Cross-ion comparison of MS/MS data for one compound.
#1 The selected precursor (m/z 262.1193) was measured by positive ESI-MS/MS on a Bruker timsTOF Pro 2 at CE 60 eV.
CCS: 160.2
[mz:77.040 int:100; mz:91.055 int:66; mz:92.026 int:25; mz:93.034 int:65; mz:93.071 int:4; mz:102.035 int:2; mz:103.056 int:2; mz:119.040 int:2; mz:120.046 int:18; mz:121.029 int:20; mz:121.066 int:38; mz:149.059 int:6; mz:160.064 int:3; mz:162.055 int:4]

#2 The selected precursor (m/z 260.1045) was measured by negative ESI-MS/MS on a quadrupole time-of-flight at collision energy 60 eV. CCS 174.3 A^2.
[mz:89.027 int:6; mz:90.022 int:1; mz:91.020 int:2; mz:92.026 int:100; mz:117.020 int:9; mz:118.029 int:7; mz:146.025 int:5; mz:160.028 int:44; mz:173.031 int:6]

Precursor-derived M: 261.1120 from 262.1193 as [M+H]+, 261.1118 from 260.1045 as [M-H]-.
Composition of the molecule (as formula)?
C13H15N3O3
What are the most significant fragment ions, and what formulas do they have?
from the [M+H]+ precursor, 121.066 C8H9O+, 93.034 C6H5O+, 92.026 C4H2N3+, 91.055 C7H7+, 77.040 C6H5+
What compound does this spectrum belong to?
3-ethoxy-N-(4-ethyl-1,2,5-oxadiazol-3-yl)benzamide
Elucidated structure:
CCOc1cccc(C(=O)Nc2nonc2CC)c1
